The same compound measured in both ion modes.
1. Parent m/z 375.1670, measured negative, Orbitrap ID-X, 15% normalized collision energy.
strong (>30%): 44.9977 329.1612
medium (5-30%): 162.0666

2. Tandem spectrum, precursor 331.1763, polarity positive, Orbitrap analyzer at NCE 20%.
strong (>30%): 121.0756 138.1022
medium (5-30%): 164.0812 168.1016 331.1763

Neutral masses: 330.1688 from 375.1670 as [M+HCOO]-, 330.1690 from 331.1763 as [M+H]+.
1. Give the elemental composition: C17H22N4O3
2. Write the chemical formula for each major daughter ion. from the [M+HCOO]- precursor, 329.1612 C17H21N4O3-, 162.0666 C8H8N3O-
3. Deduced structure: CCOc1ccc(NC(=O)NC2CCc3[nH]ncc3C2)cc1OC
